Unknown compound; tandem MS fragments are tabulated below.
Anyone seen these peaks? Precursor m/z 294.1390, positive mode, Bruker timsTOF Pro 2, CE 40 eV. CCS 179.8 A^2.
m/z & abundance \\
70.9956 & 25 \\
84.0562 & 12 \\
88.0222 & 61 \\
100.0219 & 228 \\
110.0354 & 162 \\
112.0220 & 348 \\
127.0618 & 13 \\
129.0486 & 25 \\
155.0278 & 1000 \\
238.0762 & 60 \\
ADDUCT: [M+H]+
FORMULA: C13H19N5OS
SMILES: Cc1ncc(CNC(=O)Nc2cnn(C(C)(C)C)c2)s1
